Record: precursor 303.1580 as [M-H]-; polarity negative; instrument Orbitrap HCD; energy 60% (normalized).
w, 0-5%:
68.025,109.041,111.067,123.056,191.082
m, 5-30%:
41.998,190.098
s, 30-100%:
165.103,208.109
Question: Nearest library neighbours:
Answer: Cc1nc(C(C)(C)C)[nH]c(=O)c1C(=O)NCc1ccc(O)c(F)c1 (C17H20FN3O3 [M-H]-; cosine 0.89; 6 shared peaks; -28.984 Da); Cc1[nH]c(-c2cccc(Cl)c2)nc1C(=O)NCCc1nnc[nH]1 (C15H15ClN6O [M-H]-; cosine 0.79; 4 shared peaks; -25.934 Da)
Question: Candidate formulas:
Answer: C16H23F3O2 (+0.9 ppm), C14H20N6O2 (+1.7 ppm), C11H21FN6O3 (-2.1 ppm), C11H24ClF3N4 (+3.7 ppm), C13H25ClN4O2 (-4.4 ppm); 12 CHNOPSFCl formulas within 5 ppm
Question: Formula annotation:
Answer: C14H20N6O2
Question: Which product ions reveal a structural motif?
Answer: 41.998 = cyanate
Question: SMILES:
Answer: Cc1nc(C(C)(C)C)[nH]c(=O)c1C(=O)NC(C)c1ncn[nH]1
